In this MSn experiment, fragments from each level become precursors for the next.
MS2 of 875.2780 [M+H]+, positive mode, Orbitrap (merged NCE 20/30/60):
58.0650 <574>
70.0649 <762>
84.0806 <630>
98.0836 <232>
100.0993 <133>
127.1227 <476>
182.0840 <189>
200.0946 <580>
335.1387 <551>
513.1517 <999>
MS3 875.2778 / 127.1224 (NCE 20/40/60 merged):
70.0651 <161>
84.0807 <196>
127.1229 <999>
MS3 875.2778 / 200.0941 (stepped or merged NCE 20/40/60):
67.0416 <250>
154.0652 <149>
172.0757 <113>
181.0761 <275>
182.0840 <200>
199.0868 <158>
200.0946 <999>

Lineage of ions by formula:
C47H45ClFN6O6S+, minus C40H30ClFN4O6S gives C7H15N2+
- Give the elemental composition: C47H44ClFN6O6S
- Connectivity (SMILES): c1(CC(Oc2ncnc3sc(-c4ccc(F)cc4)c(-c4ccc(OCCN5CCN(C)CC5)c(Cl)c4C)c23)C(=O)O)ccccc1OCc1ccnc(-c2ccccc2OC)n1
